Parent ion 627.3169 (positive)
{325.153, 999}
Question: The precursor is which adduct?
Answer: [2M+Na]+
Question: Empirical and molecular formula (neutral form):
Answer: C17H22N2O3
Question: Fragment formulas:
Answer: 325.153 C17H22N2NaO3+
Question: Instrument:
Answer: Bruker timsTOF Pro 2
Question: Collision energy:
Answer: 20 eV
Question: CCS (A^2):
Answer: 245.0
